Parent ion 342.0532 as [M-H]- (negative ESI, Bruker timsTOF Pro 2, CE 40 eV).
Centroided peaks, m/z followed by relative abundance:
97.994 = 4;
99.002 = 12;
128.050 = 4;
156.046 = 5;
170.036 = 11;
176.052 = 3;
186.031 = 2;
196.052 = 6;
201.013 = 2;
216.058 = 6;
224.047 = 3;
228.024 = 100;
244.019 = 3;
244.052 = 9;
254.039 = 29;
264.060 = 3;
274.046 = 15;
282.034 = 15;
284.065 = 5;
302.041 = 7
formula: C14H12F3N3O2S
smiles: O=C(CCC(F)(F)F)Nc1ccc(C(=O)Nc2nccs2)cc1
